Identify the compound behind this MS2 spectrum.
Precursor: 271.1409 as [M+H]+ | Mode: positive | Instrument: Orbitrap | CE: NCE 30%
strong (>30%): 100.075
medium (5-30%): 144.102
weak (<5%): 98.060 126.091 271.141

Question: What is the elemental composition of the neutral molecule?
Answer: C11H18N4O4
Question: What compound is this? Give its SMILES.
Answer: Cc1ncc([N+](=O)[O-])n1CC(O)CN1CCOCC1
Question: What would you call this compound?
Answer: Morinidazole (R enantiomer)
